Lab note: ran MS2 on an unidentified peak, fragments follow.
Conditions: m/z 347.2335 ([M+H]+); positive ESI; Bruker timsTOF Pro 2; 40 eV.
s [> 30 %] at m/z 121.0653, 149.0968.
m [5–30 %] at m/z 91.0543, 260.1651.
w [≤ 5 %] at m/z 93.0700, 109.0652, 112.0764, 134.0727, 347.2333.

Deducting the [M+H]+ adduct from the precursor gives 347.2335 - 1.0073 = 346.2262 Da.
Of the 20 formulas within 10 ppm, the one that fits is C20H30N2O3 (+1.7 ppm, RDBE 7).
Observed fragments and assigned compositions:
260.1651 C16H22NO2+, loss of morpholine (C4H9NO)
149.0968 C10H13O+, loss of C10H18N2O2
121.0653 C8H9O+, loss of C12H22N2O2
91.0543 C7H7+, loss of C13H24N2O3; benzyl/tropylium
Substructures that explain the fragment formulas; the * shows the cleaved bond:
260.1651 *C(=O)C1CCN(CC(C)c2ccc(OC)cc2)CC1
149.0968 *CC(C)c1ccc(OC)cc1
So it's COc1ccc(C(C)CN2CCC(C(=O)N3CCOCC3)CC2)cc1, which fits C20H30N2O3.
